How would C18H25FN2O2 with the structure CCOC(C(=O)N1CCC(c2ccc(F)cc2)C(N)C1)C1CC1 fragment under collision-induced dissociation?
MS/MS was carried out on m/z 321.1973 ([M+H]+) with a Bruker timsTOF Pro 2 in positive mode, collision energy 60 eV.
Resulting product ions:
M/Z | height % | annotation
---: | ---: | ---:
109.0453 | 100 | C7H6F+
135.0579 | 9 | 
146.0530 | 7 | C10H7F+
133.0451 | 6 | C9H6F+
83.0292 | 6 | 
149.0772 | 5 | C10H10F+
147.0597 | 5 | C10H8F+
115.0544 | 4 | C9H7+
164.0879 | 3 | C10H11FN+
150.0740 | 3 | C9H9FN+
134.0527 | 3 | C9H7F+
129.0701 | 2 | C10H9+
CCS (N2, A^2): 178.3
